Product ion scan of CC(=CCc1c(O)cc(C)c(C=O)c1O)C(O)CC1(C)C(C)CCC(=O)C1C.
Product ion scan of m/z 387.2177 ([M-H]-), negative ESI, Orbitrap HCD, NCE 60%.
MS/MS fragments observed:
Major (>30%): m/z 205.0862 177.0917 203.0707 175.0397 95.0500 159.0813 164.0475 136.0528
Moderate (5-30%): m/z 161.0969 163.0397 135.0448 133.1020 165.0555
